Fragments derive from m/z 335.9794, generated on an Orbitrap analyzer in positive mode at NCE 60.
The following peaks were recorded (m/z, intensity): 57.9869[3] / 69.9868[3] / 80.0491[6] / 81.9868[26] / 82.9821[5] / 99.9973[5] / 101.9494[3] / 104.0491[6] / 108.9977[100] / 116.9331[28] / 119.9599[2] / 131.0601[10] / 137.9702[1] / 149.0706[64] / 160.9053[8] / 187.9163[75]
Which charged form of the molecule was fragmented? [M+H]+
What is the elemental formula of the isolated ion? C13H11BrN3OS+
Which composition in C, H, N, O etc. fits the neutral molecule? C13H10BrN3OS
RDBE: 10
Putative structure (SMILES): Cc1cc(C)n(N=Cc2ccc(Br)s2)c(=O)c1C#N
